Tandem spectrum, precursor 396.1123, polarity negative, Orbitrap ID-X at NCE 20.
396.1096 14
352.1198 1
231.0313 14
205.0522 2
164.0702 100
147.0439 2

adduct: [M-H]-
candidate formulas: C21H20ClN3O3 (+0.6 ppm), C13H21ClF5N3O3 (+1.0 ppm), C14H26Cl2N5O2P (-1.4 ppm), C18H21ClFN3O4 (-2.2 ppm); 72 CHNOPSFCl formulas within 5 ppm
formula: C21H20ClN3O3
smiles: c1(C)[nH]nc(-c2ccc(Cl)cc2)c1CC(=O)NC(Cc1ccccc1)C(=O)O
